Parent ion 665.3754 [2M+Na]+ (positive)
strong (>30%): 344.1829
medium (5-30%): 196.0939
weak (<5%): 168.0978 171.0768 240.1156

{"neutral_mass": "321.1940", "formula": "C18H27NO4", "precursor_ion": "C36H54N2NaO8+", "smiles": "COCC1CN(C(=O)C(C)(O)C(C)c2ccccc2)CC(C)O1", "instrument": "Bruker timsTOF Pro 2", "collision_energy": "40 eV", "ccs": "261.6"}
